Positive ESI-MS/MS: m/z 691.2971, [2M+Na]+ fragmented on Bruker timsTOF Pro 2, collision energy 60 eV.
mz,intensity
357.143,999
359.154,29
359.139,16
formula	C18H18N6O
precursor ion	C36H36N12NaO2+
